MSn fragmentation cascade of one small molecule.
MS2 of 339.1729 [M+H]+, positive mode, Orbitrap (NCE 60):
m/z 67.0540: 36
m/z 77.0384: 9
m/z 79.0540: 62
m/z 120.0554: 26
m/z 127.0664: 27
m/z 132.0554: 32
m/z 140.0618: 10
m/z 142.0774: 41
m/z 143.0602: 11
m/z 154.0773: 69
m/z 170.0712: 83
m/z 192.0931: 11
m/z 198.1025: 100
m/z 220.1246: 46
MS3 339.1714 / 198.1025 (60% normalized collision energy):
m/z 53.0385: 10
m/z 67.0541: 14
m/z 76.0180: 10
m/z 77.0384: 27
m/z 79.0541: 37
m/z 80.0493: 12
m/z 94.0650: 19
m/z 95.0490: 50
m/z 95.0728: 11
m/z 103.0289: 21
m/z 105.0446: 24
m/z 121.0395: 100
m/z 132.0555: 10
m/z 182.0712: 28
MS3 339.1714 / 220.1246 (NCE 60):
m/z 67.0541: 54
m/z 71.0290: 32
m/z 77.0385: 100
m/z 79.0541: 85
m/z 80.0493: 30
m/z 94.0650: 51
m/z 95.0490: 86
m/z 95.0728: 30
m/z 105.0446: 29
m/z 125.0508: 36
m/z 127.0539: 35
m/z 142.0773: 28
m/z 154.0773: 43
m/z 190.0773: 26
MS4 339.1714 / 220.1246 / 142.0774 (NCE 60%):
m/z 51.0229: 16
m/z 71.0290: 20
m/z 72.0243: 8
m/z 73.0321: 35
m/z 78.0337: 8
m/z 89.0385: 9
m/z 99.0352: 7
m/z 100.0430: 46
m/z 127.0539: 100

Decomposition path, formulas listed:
C18H20FN6+, minus C6H8FN3 gives C12H12N3+
C18H20FN6+, minus C6H5N3 gives C12H15FN3+, minus C6H6 gives C6H9FN3+
{"formula": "C18H19FN6", "smiles": "CCc1ncnc(N2CCC3CN(c4ccc(C#N)cn4)CC32)c1F"}
